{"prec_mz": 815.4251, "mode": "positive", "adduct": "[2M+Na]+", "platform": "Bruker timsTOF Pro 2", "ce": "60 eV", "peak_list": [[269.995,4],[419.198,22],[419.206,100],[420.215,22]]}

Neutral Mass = 396.2161
Formula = C22H28N4O3
